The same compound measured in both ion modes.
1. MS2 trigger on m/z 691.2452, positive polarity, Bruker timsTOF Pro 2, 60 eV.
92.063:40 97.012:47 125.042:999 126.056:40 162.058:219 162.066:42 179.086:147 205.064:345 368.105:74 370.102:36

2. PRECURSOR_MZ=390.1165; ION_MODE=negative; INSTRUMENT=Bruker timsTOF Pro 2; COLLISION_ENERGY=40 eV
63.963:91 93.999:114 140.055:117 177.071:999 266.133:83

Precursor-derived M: 345.1190 from 691.2452 as [2M+H]+; 345.1183 from 390.1165 as [M+HCOO]-.
Q: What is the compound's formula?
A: C14H23N3O3S2
Q: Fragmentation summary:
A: from the [2M+H]+ precursor, 205.064 C7H13N2O3S+, 162.058 C6H12NO2S+, 125.042 C7H9S+, 97.012 C5H5S+
Q: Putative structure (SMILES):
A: Cc1ccc(C(C)NC(=O)NC2CCCN(S(C)(=O)=O)C2)s1
